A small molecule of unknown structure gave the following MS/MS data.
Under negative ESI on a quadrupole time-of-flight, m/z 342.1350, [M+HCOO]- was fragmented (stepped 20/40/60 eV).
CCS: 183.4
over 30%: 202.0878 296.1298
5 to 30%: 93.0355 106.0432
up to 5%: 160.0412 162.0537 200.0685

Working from [M+HCOO]-: M = 342.1350 - 44.9982 = 297.1368 Da.
26 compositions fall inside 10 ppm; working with C18H19NO3 (+1.0 ppm; RDBE 10).
Which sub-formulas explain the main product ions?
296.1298 C18H18NO3-, loss of formic acid from the adduct (CH2O2)
202.0878 C12H12NO2-, loss of C7H8O3
106.0432 C7H6O-, loss of C12H14NO4
93.0355 C6H5O-, loss of C13H15NO4
Likely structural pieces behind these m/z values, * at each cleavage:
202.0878 *C1CCN(C(=O)c2ccc(C)c(O)c2)C1
106.0432 *c1ccc(C)c(O)c1
93.0355 *Oc1ccccc1
The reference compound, c1cccc(OC2CCN(C(=O)c3ccc(C)c(O)c3)C2)c1, has the formula C18H19NO3.
